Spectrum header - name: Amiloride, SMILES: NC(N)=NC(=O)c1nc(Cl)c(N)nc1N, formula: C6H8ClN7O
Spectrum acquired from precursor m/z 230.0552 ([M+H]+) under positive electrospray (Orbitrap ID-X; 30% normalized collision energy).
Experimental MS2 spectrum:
strong (>30%): 60.055 [CH6N3+] 189.017
medium (5-30%): 161.022 171.007 [C5H4ClN4O+] 230.055 [C6H9ClN7O+]
weak (<5%): 43.029 [CH3N2+] 86.035 [C2H4N3O+] 116.001
